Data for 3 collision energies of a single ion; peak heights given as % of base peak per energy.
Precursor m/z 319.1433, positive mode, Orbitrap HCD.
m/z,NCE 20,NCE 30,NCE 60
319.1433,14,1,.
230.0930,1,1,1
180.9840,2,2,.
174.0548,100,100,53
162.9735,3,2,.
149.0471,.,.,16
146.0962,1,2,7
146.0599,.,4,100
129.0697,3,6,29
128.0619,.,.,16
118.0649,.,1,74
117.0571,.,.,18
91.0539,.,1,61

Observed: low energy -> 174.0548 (C10H8NO2+) base peak; high energy -> 146.0599 (C9H8NO+) base peak.
Which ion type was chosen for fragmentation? [M+H]+. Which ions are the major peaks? 174.0548 C10H8NO2+; 146.0599 C9H8NO+; 129.0697 C10H9+; 128.0619 C10H8+; 118.0649 C8H8N+; 117.0571 C8H7N+. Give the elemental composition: C20H18N2O2. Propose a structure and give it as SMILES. COc1c(C(=O)N2CC=C(c3ccccc3)C2)[nH]c2ccccc12.
